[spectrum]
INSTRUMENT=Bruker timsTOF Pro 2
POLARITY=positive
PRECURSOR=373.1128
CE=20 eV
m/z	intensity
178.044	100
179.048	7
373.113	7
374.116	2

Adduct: [M+H]+
Neutral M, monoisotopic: 372.1045
Formulas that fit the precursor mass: C21H16N4OS (+2.8 ppm), C18H12N8O2 (-7.5 ppm), C20H15F3N2O2 (-8.2 ppm); 129 CHNOPSFCl formulas within 10 ppm
State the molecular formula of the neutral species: C21H16N4OS
Product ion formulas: 178.044 C8H8N3S+
Proposed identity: 4'-{[2-(1-methyl-1H-pyrazol-4-yl)-1,3-thiazol-4-yl]methoxy}-[1,1'-biphenyl]-4-carbonitrile
Please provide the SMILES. Cn1cc(-c2nc(COc3ccc(-c4ccc(C#N)cc4)cc3)cs2)cn1
